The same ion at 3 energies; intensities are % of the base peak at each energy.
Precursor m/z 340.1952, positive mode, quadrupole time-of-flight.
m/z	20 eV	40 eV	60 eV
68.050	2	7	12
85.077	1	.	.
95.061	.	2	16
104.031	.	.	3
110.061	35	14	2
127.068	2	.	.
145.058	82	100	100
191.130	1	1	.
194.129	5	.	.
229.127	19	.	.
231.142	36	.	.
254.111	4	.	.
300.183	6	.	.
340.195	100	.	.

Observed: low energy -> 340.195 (C16H24F2N5O+) base peak; high energy -> 145.058 (C6H7F2N2+) base peak.
ADDUCT: [M+H]+
FRAGMENTS: 231.142 C10H17F2N4+; 229.127 C10H15F2N4+; 145.058 C6H7F2N2+; 110.061 C6H8NO+; 68.050 C4H6N+
FORMULA: C16H23F2N5O
SMILES: Cc1noc(C)c1CN1CCN(Cc2cn(C)nc2C(F)F)CC1
NAME: 1-{[3-(difluoromethyl)-1-methyl-1H-pyrazol-4-yl]methyl}-4-[(3,5-dimethyl-1,2-oxazol-4-yl)methyl]piperazine
